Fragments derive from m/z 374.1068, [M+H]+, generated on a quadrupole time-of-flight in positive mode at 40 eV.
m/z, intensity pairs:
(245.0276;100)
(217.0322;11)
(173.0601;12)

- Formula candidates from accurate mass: C19H19NO5S (+3.0 ppm), C18H22Cl2FNO2 (-4.4 ppm), C15H23Cl2F2NO3 (-7.5 ppm), C13H24FNO6S2 (-9.1 ppm); 119 CHNOPSFCl formulas within 10 ppm
- Best-fit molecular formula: C19H19NO5S
- Fragment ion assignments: 245.0276 C13H9O3S+; 217.0322 C12H9O2S+
- Contained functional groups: carboxylic acid, amide, benzene ring, pyrrolidine, thiophene
- Structural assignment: C(=O)(O)C1(C)CCN(C(=O)c2ccc(-c3ccc4c(c3)OCCO4)s2)C1
